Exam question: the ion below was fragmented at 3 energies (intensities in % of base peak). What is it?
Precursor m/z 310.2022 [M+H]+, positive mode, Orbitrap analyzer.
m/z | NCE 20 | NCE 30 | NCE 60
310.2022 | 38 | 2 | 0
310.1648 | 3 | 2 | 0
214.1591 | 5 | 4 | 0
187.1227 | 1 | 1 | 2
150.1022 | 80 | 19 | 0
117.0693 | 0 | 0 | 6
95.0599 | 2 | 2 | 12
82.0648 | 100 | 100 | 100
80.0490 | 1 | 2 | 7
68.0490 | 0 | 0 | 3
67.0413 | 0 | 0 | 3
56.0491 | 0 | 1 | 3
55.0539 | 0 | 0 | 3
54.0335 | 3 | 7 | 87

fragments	150.1022 C8H12N3+, 95.0599 C5H7N2+, 82.0648 C5H8N+, 54.0335 C3H4N+
formula	C18H23N5
smiles	C(CN1CC(n2c(C(C)C)nc3ccccc32)C1)n1cccn1
